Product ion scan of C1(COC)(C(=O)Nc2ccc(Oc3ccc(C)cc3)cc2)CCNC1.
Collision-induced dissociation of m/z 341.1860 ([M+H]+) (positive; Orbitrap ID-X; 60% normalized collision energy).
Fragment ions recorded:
55.054	37%
82.065	34%
83.049	66%
110.060	100%
172.076	74%
183.091	15%
200.071	13%
202.086	36%
